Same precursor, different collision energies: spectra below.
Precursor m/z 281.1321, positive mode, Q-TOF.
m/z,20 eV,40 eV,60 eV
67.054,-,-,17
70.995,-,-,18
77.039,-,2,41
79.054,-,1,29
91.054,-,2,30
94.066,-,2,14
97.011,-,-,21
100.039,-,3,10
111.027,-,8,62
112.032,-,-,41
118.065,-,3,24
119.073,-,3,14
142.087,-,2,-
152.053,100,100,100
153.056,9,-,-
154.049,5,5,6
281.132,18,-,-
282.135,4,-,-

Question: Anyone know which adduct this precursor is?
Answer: [M+H]+
Question: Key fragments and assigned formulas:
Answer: 152.053 C8H10NS+; 94.066 C6H8N+; 79.054 C6H7+; 67.054 C5H7+
Question: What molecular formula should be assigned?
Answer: C14H20N2O2S
Question: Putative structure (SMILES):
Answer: CC1CC(N(C)Cc2nc3c(s2)CCCC3)C(=O)O1
